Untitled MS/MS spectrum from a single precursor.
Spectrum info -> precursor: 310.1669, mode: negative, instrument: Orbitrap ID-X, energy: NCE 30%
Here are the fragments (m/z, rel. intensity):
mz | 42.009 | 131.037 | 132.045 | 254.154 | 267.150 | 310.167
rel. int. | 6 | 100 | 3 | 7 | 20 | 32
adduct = [M-H]-
formula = C17H21N5O
smiles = O=C(Nc1ccccc1-c1nn[nH]n1)C1CCC(C2CC2)CC1
